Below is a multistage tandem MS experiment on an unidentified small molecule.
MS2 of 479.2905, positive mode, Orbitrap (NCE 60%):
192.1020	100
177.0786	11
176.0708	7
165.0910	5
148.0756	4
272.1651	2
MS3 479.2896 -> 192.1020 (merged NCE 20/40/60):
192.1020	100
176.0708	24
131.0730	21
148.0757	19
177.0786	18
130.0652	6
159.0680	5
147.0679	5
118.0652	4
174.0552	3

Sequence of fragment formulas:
C29H39N2O4+ -(C18H25NO2)-> C11H14NO2+
Adduct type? [M+H]+
Neutral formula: C29H38N2O4
Please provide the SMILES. CCC1=C(CC2NCCc3cc(OC)c(OC)cc32)CC2c3cc(OC)c(OC)cc3CCN2C1
Library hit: Dehydroemetine
